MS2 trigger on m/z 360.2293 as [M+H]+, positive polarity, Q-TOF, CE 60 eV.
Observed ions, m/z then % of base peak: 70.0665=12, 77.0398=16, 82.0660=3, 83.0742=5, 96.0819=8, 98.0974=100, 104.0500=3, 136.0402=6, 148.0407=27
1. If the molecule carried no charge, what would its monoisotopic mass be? 359.2209
2. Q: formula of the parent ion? C20H30N3O3+
3. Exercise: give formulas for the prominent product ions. 148.0407 C8H6NO2+, 136.0402 C7H6NO2+, 104.0500 C7H6N+, 98.0974 C6H12N+, 96.0819 C6H10N+, 83.0742 C5H9N+, 77.0398 C6H5+, 70.0665 C4H8N+
4. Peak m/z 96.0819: C6H10N+
5. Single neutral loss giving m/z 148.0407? C12H24N2O
6. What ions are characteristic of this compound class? 77.0398 = phenyl
7. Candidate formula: C20H29N3O3
8. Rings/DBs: 8
9. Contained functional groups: amide, tertiary amine, benzene ring, piperidine
10. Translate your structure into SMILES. CC(C)CN(C(=O)CCn1c(=O)oc2ccccc21)C1CCN(C)CC1
